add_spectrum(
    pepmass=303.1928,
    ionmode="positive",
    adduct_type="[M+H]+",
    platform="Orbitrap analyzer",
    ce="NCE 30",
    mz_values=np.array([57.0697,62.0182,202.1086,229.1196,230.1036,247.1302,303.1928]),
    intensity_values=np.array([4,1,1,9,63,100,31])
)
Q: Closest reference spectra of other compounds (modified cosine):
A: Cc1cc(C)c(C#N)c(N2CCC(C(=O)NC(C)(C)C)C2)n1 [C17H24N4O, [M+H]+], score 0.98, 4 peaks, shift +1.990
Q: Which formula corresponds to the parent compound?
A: C15H22N6O
Q: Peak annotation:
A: 247.1302 C11H15N6O+, 230.1036 C11H12N5O+, 229.1196 C11H13N6+
Q: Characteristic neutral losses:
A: C4H8 (butene) to 247.1302
Q: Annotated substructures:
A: amide; pyrrolidine
Q: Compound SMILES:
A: Cc1nnc2c(N3CCC(C(=O)NC(C)(C)C)C3)nccn12
Q: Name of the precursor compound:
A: N-tert-butyl-1-{3-methyl-[1,2,4]triazolo[4,3-a]pyrazin-8-yl}pyrrolidine-3-carboxamide
